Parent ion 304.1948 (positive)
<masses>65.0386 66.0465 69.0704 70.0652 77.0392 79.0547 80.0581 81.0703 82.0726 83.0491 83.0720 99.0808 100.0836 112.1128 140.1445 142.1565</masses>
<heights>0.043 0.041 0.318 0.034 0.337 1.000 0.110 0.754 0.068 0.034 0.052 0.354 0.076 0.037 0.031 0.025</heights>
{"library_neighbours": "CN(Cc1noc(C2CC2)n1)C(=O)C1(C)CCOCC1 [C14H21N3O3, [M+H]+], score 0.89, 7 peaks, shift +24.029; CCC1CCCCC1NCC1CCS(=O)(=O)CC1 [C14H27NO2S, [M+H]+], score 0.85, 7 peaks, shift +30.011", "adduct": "[M+H]+", "neutral_mass": "303.1868", "formula": "C15H29NO3S", "smiles": "CCC(CC)C1CCN(S(=O)(=O)CC2CCOCC2)C1", "instrument": "Bruker timsTOF Pro 2", "collision_energy": "60 eV", "ccs": "172.2"}
